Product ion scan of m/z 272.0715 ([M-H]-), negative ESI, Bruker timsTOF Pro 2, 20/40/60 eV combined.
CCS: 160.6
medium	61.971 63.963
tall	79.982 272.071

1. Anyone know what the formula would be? C10H15N3O4S
2. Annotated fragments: 79.982 H2NO2S-, 63.963 O2S-, 61.971 NOS-
3. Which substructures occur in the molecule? amide; methoxy; sulfonamide; pyridine
4. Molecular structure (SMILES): COc1ncccc1C(=O)NCC(C)S(N)(=O)=O
